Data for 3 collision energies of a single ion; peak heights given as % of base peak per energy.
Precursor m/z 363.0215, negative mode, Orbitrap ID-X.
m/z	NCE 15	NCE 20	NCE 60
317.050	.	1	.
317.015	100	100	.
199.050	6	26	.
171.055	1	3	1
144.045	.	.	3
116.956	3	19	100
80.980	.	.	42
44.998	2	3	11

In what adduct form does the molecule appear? [M+HCOO]-. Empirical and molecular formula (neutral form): C15H11ClN2O2S. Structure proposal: c1cc(Cl)sc1C(=O)NCc1cncc(-c2ccoc2)c1.
